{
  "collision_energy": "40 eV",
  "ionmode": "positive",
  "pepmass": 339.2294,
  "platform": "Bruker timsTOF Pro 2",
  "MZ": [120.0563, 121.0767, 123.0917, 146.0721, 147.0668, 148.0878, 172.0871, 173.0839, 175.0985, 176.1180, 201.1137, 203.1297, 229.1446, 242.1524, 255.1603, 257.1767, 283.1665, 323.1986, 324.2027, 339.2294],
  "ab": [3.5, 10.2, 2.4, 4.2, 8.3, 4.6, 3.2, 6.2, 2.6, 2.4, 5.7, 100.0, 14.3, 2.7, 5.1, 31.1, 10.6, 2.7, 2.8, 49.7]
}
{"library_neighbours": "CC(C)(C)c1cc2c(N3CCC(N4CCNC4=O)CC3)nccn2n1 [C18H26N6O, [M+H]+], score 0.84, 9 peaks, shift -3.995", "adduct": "[M+H]+", "neutral_mass": "338.2219", "formula": "C19H26N6", "fragments": "257.1767 C15H21N4+, 229.1446 C13H17N4+, 203.1297 C11H15N4+", "smiles": "Cc1n[nH]cc1C1CCN(c2nccn3nc(C(C)(C)C)cc23)CC1"}
